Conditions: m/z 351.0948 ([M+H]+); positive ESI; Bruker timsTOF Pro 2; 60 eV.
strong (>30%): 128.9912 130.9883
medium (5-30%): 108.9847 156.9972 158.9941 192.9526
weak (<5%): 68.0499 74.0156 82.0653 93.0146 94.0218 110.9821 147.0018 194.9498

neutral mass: 350.0867
formula: C14H20ClFN2O3S
fragments: 192.9526 C6H3ClFO2S+
groups: alcohol, tertiary amine, sulfonamide, benzene ring, piperidine, aryl fluoride, aryl chloride
smiles: CN(CCO)C1CCN(S(=O)(=O)c2ccc(F)c(Cl)c2)CC1
